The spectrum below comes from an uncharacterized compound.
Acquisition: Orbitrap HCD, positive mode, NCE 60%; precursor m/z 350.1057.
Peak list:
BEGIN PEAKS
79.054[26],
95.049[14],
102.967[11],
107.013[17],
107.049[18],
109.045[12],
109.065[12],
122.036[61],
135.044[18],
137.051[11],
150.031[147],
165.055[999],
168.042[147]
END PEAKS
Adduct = [M+H]+
Fragments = 165.055 C9H9O3+; 150.031 C8H6O3+; 122.036 C7H6O2+
Formula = C17H19NO5S
Smiles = c1cc(OC)c(C(=O)Nc2cc(C)c(C(=O)OCC)s2)c(OC)c1
Name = ethyl 5-(2,6-dimethoxybenzamido)-3-methylthiophene-2-carboxylate
